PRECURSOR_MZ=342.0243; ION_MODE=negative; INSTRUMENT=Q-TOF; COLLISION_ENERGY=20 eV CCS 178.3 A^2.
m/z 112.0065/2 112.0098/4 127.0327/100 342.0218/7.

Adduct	[M-H]-
Neutral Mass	343.0313
Formula	C14H15Cl2N3OS
Smiles	C(=O)(NC(C)c1ccc(Cl)cc1Cl)N(C)Cc1cscn1
